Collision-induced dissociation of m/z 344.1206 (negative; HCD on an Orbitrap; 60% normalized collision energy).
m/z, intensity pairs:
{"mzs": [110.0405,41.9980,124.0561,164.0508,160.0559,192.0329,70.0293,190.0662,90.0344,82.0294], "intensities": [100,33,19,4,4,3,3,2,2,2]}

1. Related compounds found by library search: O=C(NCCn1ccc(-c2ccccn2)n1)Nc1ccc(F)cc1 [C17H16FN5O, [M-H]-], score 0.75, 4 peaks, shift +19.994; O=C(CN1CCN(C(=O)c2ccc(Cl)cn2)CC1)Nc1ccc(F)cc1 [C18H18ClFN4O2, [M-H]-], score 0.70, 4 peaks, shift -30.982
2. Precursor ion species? [M-H]-
3. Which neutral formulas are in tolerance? C15H24ClN3O2S (+0.3 ppm), C12H19N5O7 (-1.7 ppm), C18H17F2N3O2 (-2.9 ppm); 36 CHNOPSFCl formulas within 5 ppm
4. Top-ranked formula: C18H17F2N3O2
5. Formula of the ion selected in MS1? C18H16F2N3O2-
6. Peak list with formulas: 124.0561 C7H7FN-, 110.0405 C6H5FN-, 41.9980 CNO-
7. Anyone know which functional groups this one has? lactam; urea; benzene ring; aryl fluoride
8. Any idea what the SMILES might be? c1(NC(=O)NC2CCN(c3ccc(F)c(C)c3)C2=O)ccc(F)cc1
9. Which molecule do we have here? 3-[1-(4-FLUORO-3-METHYLPHENYL)-2-OXOPYRROLIDIN-3-YL]-1-(4-FLUOROPHENYL)UREA
